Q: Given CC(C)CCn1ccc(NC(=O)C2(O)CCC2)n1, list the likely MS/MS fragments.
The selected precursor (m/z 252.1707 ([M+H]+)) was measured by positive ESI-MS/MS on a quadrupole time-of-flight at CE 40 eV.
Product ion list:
84.056:78 94.040:30 96.056:21 108.056:18 109.076:18 110.035:26 119.061:12 122.072:28 136.088:100 146.072:32 154.135:45 164.083:72 164.119:36 166.134:12 178.134:29 206.166:39
